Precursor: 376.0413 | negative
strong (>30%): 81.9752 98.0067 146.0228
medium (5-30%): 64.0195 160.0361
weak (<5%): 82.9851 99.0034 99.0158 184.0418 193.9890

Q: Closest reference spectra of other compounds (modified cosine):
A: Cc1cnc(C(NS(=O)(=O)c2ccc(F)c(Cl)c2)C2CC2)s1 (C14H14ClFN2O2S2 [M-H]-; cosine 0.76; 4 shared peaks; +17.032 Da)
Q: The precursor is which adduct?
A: [M-H]-
Q: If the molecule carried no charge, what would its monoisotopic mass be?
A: 377.0480
Q: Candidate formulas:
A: C11H11Cl2F2N9 (+0.9 ppm), C14H14F3N3O2S2 (+1.7 ppm), C12H11N9O2S2 (+2.3 ppm), C20H12FN3S2 (+7.7 ppm); 162 CHNOPSFCl formulas within 10 ppm
Q: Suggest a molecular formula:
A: C14H14F3N3O2S2
Q: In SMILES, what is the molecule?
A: Cc1cnc(C(NS(=O)(=O)c2ccc(C(F)(F)F)nc2)C2CC2)s1
Q: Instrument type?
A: Bruker timsTOF Pro 2
Q: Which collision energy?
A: 60 eV
Q: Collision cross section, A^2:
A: 175.4
